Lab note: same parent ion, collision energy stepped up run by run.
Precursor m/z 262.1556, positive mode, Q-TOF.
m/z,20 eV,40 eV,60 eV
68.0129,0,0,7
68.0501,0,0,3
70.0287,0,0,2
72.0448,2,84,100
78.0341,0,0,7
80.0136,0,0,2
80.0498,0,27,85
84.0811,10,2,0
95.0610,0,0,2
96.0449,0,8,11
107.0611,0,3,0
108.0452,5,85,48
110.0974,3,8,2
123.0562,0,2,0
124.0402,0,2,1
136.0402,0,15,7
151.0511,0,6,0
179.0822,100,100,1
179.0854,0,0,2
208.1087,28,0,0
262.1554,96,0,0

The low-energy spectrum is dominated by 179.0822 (C9H11N2O2+), the high-energy spectrum by 72.0448 (C3H6NO+).
1. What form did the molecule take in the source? [M+H]+
2. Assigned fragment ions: 208.1087 C10H14N3O2+; 179.0822 C9H11N2O2+; 136.0402 C7H6NO2+; 108.0452 C6H6NO+; 96.0449 C5H6NO+; 84.0811 C5H10N+; 80.0498 C5H6N+; 72.0448 C3H6NO+
3. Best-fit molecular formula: C14H19N3O2
4. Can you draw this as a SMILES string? o1nc(C2CC2)cc1C(=O)NCCN1CC=CCC1
